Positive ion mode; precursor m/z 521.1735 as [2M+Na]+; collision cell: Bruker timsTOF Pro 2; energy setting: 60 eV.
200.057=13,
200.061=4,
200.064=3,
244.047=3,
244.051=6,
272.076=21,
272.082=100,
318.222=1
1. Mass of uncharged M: 249.0914
2. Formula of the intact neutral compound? C12H12FN3O2
